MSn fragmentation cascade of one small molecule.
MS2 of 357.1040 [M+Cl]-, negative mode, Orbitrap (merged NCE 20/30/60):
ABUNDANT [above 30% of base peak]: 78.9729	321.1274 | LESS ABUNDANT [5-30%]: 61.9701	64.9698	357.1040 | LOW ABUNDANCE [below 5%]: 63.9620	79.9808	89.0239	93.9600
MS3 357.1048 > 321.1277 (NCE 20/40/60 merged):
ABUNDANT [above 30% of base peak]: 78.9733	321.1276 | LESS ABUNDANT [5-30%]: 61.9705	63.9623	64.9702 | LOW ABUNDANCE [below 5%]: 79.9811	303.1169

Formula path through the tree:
C16H22ClN2O3S- -(ClH)-> C16H21N2O3S-
{"formula": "C16H22N2O3S", "smiles": "NS(=O)(=O)Cc1cccc(C(=O)NC2CC23CCCCC3)c1"}
